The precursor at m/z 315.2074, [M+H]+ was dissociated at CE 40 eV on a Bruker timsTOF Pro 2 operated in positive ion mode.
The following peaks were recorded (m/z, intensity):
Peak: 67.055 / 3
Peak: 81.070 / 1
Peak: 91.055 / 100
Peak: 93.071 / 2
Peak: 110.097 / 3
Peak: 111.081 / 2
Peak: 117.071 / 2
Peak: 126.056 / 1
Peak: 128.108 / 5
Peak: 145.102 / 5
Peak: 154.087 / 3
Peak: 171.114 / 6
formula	C19H26N2O2
smiles	O=C(NC(c1ccccc1)C1CCC1)N1CCC2(CCOC2)C1
name	N-[cyclobutyl(phenyl)methyl]-2-oxa-7-azaspiro[4.4]nonane-7-carboxamide
